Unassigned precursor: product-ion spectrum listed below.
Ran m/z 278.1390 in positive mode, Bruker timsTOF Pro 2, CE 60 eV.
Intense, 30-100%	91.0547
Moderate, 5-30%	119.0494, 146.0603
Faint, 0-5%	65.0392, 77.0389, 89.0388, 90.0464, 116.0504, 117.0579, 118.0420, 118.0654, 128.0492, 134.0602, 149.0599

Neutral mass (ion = [M+H]+): 278.1390 - 1.0073 = 277.1317 Da.
Taking C15H19NO4 from the 15 candidates at 10 ppm (+1.1 ppm error, RDBE 7).
Fragment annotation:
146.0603 C9H8NO+, loss of C6H12O3
119.0494 C8H7O+, loss of C7H13NO3
116.0504 C8H6N+, loss of C7H14O4
91.0547 C7H7+, loss of C8H13NO4; benzyl/tropylium
65.0392 C5H5+, loss of C10H15NO4
Hit: 1-[2-(methoxymethyl)benzoyl]piperidine-3-carboxylic acid, C15H19NO4, COCc1ccccc1C(=O)N1CCCC(C(=O)O)C1
